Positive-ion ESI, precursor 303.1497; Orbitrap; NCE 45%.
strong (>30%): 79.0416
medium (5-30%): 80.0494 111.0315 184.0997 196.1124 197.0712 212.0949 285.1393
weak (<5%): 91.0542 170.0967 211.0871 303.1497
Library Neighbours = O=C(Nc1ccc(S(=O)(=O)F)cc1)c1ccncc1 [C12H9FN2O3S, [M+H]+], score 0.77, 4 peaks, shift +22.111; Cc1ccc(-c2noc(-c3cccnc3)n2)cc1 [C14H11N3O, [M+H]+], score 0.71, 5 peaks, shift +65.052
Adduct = [M+H]+
Candidate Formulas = C7H17F3N8O2 (-0.8 ppm), C20H18N2O (+1.7 ppm), C8H21F2N6O2P (-2.5 ppm); 15 CHNOPSFCl formulas within 5 ppm
Formula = C20H18N2O
Fragments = 212.0949 C13H12N2O+, 196.1124 C14H14N+, 184.0997 C12H12N2+, 80.0494 C5H6N+, 79.0416 C5H5N+
Smiles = Cc1ccc(N(Cc2ccccc2)C(=O)c2ccncc2)cc1
Name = N-benzyl-N-(4-methylphenyl)pyridine-4-carboxamide
